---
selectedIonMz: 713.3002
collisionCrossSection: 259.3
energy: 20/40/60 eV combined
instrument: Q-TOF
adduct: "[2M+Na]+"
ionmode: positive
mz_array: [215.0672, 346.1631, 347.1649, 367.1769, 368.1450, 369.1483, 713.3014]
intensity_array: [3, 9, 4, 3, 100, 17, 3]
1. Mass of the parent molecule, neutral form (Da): 345.1552
2. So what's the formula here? C17H22F3NO3
